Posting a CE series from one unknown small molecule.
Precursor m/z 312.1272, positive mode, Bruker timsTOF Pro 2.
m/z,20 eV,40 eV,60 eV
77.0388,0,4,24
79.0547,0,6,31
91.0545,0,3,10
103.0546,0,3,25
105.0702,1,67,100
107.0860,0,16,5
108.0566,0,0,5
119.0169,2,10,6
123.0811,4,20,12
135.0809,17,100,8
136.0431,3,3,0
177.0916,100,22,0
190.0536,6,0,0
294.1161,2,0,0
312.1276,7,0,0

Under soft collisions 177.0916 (C11H13O2+) leads; under hard collisions 105.0702 (C8H9+) leads.
Q: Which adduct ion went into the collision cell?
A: [M+H]+
Q: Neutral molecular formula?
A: C15H21NO4S
Q: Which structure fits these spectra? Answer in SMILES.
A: Cc1cc(C)cc(OCCC(=O)NC2CCS(=O)(=O)C2)c1
